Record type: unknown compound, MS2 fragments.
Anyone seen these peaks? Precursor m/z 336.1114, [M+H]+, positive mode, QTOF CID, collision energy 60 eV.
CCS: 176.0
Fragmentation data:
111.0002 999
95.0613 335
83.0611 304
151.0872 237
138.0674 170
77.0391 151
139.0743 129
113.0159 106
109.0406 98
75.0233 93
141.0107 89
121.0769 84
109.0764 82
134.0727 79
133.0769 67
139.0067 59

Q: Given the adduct [M+H]+, what is the neutral mass? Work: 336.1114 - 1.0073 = 335.1041 Da.
formula_candidates=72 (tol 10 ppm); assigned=C16H18ClN3O3; error=+1.4 ppm; rdbe=9
Here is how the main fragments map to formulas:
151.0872 C8H11N2O+, loss of C8H8ClNO2
111.0002 C6H4Cl+, loss of C10H15N3O3
95.0613 C5H7N2+, loss of C11H12ClNO3
83.0611 C4H7N2+, loss of C12H12ClNO3
77.0391 C6H5+, loss of C10H14ClN3O3; phenyl
The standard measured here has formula C16H18ClN3O3 and structure Cn1nccc1C1OCCC1NC(=O)COc1cccc(Cl)c1.
